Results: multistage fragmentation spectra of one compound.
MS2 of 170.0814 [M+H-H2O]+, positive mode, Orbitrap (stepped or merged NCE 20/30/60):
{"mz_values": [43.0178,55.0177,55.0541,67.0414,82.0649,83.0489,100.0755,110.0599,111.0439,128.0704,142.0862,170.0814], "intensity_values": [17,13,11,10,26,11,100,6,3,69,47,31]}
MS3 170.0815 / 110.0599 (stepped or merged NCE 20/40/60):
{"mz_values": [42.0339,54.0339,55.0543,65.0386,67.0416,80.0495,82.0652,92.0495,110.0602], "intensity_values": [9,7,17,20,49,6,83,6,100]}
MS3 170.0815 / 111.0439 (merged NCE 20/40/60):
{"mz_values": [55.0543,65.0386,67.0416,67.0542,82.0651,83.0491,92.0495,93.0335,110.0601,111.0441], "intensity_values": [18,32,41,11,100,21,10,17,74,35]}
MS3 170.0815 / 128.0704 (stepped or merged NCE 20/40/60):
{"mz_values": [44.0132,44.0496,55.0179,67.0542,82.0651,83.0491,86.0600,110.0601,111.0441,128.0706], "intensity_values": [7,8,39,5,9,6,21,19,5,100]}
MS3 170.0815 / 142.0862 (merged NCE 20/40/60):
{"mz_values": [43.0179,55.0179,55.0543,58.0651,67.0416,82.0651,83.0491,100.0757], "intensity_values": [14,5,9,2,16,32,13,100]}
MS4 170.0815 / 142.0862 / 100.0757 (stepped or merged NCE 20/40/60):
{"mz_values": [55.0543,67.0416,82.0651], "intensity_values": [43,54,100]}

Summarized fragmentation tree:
C8H12NO3+, minus C2H4O2 gives C6H8NO+
C8H12NO3+, minus C2H5NO gives C6H7O2+
C8H12NO3+, minus C2H2O gives C6H10NO2+
C8H12NO3+, minus CO gives C7H12NO2+, minus C2H2O gives C5H10NO+
formula	C8H13NO4
smiles	CC(=O)NC(C)C(=O)CCC(=O)O
name	Alaremycin 2
